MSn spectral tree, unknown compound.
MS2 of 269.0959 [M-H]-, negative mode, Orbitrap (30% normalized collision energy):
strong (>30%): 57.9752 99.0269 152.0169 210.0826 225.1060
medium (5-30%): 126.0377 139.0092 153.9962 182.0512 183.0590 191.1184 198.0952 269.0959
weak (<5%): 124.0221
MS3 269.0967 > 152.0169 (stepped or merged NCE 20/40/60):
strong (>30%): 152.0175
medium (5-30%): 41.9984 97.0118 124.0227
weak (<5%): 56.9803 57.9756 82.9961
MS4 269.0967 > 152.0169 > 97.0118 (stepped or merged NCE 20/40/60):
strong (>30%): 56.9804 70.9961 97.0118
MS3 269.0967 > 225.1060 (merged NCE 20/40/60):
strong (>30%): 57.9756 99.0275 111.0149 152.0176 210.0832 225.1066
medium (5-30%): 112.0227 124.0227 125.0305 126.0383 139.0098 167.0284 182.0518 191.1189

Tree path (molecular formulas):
C12H17N2O3S- -(C5H11NO2)-> C7H6NOS- -(C2HNO)-> C5H5S-
C12H17N2O3S- -(CO2)-> C11H17N2OS-
{"formula": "C12H18N2O3S", "smiles": "CCCN(CC(=O)O)C(=O)c1ncsc1C(C)C"}
